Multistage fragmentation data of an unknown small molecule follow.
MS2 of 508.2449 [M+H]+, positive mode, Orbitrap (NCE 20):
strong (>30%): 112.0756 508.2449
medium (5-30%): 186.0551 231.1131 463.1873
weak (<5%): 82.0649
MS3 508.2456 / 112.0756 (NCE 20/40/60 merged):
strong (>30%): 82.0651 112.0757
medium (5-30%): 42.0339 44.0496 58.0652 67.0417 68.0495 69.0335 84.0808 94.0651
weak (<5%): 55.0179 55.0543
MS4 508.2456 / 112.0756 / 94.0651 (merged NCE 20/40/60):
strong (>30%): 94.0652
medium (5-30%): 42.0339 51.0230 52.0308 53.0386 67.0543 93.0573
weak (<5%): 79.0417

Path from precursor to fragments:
C29H30N7O2+, minus C23H20N6O gives C6H10NO+, minus H2O gives C6H8N+
- Determine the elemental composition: C29H29N7O2
- What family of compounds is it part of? Benzene and substituted derivatives / Anilides
- What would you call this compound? JNK-IN-8
- Canonical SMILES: Cc1cc(NC(=O)c2cccc(NC(=O)C=CCN(C)C)c2)ccc1Nc1nccc(-c2cccnc2)n1
